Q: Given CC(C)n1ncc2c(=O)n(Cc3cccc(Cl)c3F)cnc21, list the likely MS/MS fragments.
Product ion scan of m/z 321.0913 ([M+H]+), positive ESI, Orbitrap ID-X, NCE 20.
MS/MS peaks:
over 30%: [143.0059 / 279.0446]
5 to 30%: [180.9841 / 321.0914]
up to 5%: [162.9735]
